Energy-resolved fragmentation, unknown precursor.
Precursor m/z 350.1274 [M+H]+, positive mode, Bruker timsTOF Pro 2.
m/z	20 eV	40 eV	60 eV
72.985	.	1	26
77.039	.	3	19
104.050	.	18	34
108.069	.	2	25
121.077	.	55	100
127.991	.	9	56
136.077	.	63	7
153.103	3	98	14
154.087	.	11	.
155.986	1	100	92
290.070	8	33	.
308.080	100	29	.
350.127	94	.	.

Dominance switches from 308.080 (C14H15ClN3O3+) to 121.077 (C7H9N2+) across the collision energy range.
formula: C17H20ClN3O3
smiles: COCCc1ccnc(NC(=O)c2cnc(OC(C)C)c(Cl)c2)c1
name: 5-chloro-N-[4-(2-methoxyethyl)pyridin-2-yl]-6-(propan-2-yloxy)pyridine-3-carboxamide
